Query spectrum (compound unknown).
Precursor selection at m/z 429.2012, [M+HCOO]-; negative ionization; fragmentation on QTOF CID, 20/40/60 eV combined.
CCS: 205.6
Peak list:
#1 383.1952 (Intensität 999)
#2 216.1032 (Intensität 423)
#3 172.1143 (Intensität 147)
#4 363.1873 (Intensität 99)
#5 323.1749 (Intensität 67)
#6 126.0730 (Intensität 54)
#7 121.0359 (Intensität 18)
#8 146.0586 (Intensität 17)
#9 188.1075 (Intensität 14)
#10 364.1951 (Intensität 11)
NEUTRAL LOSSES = CH2O2 (formic acid from the adduct) to 383.1952
FORMULA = C20H27F3N2O2
SMILES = c1cc(C(C)(C)C)ccc1C(=O)NCC(=O)N1CCC(C(F)(F)F)C1(C)C
